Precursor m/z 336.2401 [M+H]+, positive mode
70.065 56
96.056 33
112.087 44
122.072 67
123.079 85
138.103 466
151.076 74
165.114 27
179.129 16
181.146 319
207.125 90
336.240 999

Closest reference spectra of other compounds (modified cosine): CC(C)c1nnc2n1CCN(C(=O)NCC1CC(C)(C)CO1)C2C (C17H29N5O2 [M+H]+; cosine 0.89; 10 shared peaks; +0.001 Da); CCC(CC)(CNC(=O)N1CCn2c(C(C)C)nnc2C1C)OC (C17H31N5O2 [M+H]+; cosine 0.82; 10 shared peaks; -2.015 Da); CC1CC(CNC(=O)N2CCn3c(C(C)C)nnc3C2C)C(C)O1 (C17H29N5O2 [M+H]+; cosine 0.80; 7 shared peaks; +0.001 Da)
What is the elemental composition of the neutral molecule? C17H29N5O2
Propose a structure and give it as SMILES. CC1CC(CNC(=O)N2CCn3c(C(C)C)nnc3C2C)CCO1
MS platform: Bruker timsTOF Pro 2
Which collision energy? stepped 20/40/60 eV
Collision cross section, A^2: 185.4
